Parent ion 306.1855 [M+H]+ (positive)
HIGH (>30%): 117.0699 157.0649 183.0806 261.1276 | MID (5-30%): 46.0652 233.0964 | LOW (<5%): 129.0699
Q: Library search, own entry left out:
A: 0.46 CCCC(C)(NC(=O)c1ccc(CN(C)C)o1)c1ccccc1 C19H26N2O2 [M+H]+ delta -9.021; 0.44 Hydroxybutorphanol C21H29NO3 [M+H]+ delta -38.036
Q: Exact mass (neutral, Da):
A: 305.1780
Q: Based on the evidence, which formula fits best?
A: C21H23NO
Q: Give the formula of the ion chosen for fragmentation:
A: C21H24NO+
Q: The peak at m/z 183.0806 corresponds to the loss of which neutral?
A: C8H13N
Q: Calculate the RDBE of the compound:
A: 11
Q: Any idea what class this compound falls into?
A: Naphthalenes
Q: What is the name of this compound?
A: Dapoxetine
Q: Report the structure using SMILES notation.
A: c12ccccc1cccc2OCCC(c1ccccc1)N(C)C
Q: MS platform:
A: Orbitrap ID-X
Q: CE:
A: NCE 30
